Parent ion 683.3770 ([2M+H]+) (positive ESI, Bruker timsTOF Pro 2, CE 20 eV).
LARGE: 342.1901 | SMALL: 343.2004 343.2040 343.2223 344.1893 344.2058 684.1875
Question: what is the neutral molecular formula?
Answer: C18H23N5O2
